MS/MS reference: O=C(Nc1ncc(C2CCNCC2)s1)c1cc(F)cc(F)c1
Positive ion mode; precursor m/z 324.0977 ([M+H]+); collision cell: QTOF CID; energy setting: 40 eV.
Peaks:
79.054|0.04
80.050|0.09
81.070|0.06
82.065|0.19 = C5H8N+
84.081|0.21 = C5H10N+
91.055|0.12
93.057|0.05
96.080|0.04
108.081|0.69
113.020|0.18 = C6H3F2+
133.076|0.04
141.015|1.00 = C7H3F2O+
142.069|0.04
158.042|0.04 = C7H6F2NO+
167.064|0.16 = C8H11N2S+
324.095|0.05 = C15H16F2N3OS+
CCS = 188.9
